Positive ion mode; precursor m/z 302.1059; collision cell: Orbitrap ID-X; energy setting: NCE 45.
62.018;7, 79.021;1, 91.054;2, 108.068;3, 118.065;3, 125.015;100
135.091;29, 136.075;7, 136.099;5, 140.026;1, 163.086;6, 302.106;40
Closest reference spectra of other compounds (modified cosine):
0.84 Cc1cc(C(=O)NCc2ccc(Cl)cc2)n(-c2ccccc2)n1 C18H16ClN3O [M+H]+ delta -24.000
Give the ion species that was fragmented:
[M+H]+
Monoisotopic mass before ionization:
301.0982
State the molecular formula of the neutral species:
C16H16ClN3O
Which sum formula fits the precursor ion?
C16H17ClN3O+
MS2 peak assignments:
163.086 C9H11N2O+, 136.075 C8H10NO+, 135.091 C8H11N2+, 125.015 C7H6Cl+, 108.068 C6H8N2+
The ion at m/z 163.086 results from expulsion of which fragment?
C7H6ClN
Diagnostic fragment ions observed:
125.015 = chlorobenzyl
Top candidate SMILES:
O=C(NCc1ccccc1Cl)c1cc2c(nn1)CCCC2
